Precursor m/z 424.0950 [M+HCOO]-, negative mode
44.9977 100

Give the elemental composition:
C17H19Cl2N5O
What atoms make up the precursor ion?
C18H20Cl2N5O3-
Which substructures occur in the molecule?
amide; tertiary amine; benzene ring; piperazine; aryl chloride
Putative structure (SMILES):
O=C(CN1CCN(c2cnc3cc(Cl)c(Cl)cc3n2)CC1)NC1CC1
MS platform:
Orbitrap ID-X
Energy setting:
60% (normalized)
